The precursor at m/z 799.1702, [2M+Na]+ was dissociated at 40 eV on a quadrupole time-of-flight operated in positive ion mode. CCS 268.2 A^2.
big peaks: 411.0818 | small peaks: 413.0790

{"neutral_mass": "388.0915", "formula": "C19H20N2O3S2", "precursor_ion": "C38H40N4NaO6S4+", "rdbe": "11"}
